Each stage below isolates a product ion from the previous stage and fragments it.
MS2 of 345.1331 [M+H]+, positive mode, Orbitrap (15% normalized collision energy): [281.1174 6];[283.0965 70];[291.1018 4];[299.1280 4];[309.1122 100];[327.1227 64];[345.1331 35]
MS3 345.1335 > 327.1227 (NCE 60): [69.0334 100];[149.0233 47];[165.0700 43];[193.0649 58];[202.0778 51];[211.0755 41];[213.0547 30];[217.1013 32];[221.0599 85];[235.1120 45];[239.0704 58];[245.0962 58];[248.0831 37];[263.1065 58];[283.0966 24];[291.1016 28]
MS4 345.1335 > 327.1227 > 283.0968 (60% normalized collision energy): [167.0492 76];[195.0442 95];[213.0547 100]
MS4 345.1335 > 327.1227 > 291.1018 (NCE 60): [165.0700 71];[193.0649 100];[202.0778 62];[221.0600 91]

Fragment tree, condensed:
C19H21O6+ -(H2O)-> C19H19O5+ -(C2H4O)-> C17H15O4+
C19H21O6+ -(H2O)-> C19H19O5+ -(H4O2)-> C19H15O3+
So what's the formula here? C19H20O6. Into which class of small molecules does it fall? Benzenoids > Tetralins. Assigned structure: CC1CC(=O)C2=C(C1)CC(O)C1(O)C2C(=O)c2cccc(O)c2C1O. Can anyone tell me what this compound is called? Elmycin A. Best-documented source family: Streptomycetaceae.
